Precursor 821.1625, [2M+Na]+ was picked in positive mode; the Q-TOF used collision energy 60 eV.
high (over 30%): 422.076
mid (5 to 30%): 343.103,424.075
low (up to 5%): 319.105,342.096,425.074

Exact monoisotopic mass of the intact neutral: 399.0864
Determine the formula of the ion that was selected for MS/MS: C34H32F6N6NaO6S2+
Formula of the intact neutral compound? C17H16F3N3O3S
Unsaturation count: 10
Annotation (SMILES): N1(S(N)(=O)=O)CCc2ccc(NC(=O)Cc3cccc(C(F)(F)F)c3)cc21
